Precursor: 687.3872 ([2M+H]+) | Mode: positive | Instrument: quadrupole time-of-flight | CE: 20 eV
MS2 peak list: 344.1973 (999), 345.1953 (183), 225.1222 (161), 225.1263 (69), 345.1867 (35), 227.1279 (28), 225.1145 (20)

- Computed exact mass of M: 343.1896
- Determine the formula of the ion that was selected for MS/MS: C38H51N6O6+
- Give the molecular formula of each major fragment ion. 344.1973 C19H26N3O3+; 225.1222 C11H17N2O3+
- Which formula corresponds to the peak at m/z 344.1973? C19H26N3O3+
- Candidate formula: C19H25N3O3
- What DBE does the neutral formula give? 9
- What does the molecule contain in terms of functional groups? amide, urea, benzene ring, pyrrolidine
- Structure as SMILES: O=C(NCC(=O)N1CCc2ccccc21)N1CCC2(CCOCC2)C1
